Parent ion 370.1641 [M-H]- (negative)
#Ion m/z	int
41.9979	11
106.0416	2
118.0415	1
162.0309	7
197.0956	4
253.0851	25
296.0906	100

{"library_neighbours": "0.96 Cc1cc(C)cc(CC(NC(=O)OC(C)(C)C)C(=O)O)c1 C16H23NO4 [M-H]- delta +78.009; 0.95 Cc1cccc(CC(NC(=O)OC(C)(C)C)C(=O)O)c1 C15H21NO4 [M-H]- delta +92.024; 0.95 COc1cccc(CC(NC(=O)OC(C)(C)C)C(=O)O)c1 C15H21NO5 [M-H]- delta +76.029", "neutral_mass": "371.1733", "formula": "C21H25NO5", "precursor_ion": "C21H24NO5-", "fragments": "296.0906 C17H14NO4-; 253.0851 C16H13O3-; 41.9979 CNO-", "diagnostic_ions": "41.9979 = cyanate", "rdbe": "10", "class": "Organic acids and derivatives > Carboxylic acids and derivatives > Amino acids, peptides, and analogues", "name": "Boc-Tyr(Bzl)-OH", "smiles": "CC(C)(C)OC(=O)NC(Cc1ccc(OCc2ccccc2)cc1)C(=O)O", "instrument": "Orbitrap ID-X", "collision_energy": "20% (normalized)"}
